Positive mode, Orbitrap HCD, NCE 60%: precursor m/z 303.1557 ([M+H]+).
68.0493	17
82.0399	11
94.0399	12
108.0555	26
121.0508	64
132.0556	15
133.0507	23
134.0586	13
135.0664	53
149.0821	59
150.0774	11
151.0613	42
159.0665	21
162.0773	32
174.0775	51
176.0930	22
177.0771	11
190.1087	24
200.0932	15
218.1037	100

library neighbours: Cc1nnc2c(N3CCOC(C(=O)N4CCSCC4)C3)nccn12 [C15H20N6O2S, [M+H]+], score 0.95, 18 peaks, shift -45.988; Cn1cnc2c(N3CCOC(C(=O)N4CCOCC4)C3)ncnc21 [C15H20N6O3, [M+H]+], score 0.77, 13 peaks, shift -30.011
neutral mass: 302.1491
candidate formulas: C9H19ClN10 (+0.5 ppm), C10H23FN2O7 (-1.7 ppm), C14H18N6O2 (-2.3 ppm), C7H23FN8S2 (+4.3 ppm), C8H23ClN6O4 (+4.9 ppm); 16 CHNOPSFCl formulas within 5 ppm
formula: C14H18N6O2
fragments: 218.1037 C10H12N5O+, 135.0664 C6H7N4+, 121.0508 C5H5N4+
smiles: Cc1nnc2c(N3CCOC(C(=O)NC4CC4)C3)nccn12
